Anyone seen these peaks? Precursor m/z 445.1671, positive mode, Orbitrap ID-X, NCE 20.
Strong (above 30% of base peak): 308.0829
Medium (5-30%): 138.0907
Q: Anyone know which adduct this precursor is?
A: [M+H]+
Q: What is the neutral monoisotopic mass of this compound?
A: 444.1598
Q: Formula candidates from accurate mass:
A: C25H21FN4O3 (+0.1 ppm), C15H27F3N6O2S2 (+2.1 ppm), C22H22F2N4O4 (-2.4 ppm), C20H25ClN8S (-3.0 ppm); 116 CHNOPSFCl formulas within 5 ppm
Q: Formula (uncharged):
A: C25H21FN4O3
Q: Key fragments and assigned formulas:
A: 308.0829 C17H11FN3O2+; 138.0907 C8H12NO+
Q: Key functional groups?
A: amide; benzene ring; pyrazole; aryl fluoride
Q: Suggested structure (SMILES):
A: c1ccccc1-n1ncc(C(=O)Nc2ccc(OCC)cc2)c1NC(=O)c1ccccc1F
